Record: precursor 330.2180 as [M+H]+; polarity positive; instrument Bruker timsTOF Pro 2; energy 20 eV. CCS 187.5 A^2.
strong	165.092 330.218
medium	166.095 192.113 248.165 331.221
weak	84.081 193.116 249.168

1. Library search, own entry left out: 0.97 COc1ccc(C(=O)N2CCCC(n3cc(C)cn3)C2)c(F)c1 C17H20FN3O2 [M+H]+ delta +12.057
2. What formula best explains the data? C19H27N3O2
3. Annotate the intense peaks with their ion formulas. 248.165 C15H22NO2+, 192.113 C10H14N3O+, 165.092 C10H13O2+
4. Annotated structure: Cc1cnn(C2CCCN(C(=O)c3cc(C(C)(C)C)oc3C)C2)c1
